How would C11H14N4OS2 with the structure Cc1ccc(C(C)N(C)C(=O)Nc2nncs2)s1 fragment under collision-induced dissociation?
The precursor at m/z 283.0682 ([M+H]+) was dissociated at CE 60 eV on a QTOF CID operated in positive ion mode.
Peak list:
77.0384 4
79.0543 9
81.0699 9
85.0107 10 C4H5S+
91.0551 38
97.0111 100 C5H5S+
102.0121 33 C2H4N3S+
109.0112 4 C6H5S+
110.0186 19 C6H6S+
123.0259 3 C7H7S+
125.0426 70 C7H9S+
127.9923 5 C3H2N3OS+
